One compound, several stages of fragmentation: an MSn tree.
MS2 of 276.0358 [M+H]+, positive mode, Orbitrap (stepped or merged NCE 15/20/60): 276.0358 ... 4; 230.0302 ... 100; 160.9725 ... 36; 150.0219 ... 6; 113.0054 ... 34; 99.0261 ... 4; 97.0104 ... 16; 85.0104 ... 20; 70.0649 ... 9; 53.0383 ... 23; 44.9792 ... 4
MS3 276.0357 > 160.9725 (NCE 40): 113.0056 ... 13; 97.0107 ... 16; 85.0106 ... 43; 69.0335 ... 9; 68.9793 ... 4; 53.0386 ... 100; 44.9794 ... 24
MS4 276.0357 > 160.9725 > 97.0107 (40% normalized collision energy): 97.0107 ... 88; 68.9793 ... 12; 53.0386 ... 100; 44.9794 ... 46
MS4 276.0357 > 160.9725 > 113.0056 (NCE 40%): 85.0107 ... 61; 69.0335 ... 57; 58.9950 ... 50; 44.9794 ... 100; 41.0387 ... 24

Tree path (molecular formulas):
C10H14NO4S2+ -(C5H9NO2)-> C5H5O2S2+ -(O2S)-> C5H5S+
C10H14NO4S2+ -(C5H9NO2)-> C5H5O2S2+ -(OS)-> C5H5OS+
Question: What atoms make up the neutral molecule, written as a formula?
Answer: C10H13NO4S2
Question: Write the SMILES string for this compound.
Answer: Cc1ccc(S(=O)(=O)N2CCCC2C(=O)O)s1
